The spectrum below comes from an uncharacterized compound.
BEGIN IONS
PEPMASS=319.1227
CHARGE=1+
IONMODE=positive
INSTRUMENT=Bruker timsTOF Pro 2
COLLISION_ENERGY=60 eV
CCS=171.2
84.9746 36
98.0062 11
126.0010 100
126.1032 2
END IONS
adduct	[M+H]+
formula	C15H18N4O2S
smiles	Cc1nscc1C(=O)N1CCCC(c2noc(C3CC3)n2)C1
